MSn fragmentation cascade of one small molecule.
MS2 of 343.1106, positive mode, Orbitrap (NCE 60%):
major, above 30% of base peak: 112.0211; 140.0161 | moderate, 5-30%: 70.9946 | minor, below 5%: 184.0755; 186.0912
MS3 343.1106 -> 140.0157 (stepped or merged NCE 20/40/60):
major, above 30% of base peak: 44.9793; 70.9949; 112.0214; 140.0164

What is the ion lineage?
C18H19N2O3S+ -(C12H13NO2)-> C6H6NOS+
Adduct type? [M+H]+
Neutral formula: C18H18N2O3S
Predicted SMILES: Cc1nc(C)c(C(=O)N2CCCC3(C2)OC(=O)c2ccccc23)s1
